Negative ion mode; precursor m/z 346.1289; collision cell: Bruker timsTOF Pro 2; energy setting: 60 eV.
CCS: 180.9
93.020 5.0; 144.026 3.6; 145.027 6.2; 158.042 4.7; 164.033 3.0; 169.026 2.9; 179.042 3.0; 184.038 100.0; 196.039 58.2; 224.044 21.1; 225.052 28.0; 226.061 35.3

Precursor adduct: [M-H]-. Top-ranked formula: C17H16F3N5. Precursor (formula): C17H15F3N5-. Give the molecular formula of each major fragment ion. 226.061 C10H7F3N3-, 224.044 C10H5F3N3-, 184.038 C9H5F3N-. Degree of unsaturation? 11. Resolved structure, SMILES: Cc1ncccc1CNC(c1cccc(C(F)(F)F)c1)c1nnc[nH]1.
